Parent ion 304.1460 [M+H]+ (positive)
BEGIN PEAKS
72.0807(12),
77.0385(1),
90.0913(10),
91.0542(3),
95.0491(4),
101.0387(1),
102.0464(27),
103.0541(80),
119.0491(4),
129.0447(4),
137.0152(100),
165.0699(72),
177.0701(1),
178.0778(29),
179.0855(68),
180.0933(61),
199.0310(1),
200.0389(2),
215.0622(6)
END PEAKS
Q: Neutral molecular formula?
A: C18H22ClNO
Q: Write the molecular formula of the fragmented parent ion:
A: C18H23ClNO+
Q: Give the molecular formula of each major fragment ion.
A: 165.0699 C13H9+, 137.0152 C8H6Cl+, 103.0541 C8H7+
Q: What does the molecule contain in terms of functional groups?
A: tertiary amine, benzene ring, aryl chloride
Q: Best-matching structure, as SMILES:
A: CN(C)CCOC(C)(c1ccccc1)c1ccc(Cl)cc1
Q: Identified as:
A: Chlorphenoxamine
Q: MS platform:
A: Orbitrap ID-X
Q: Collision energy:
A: NCE 60%
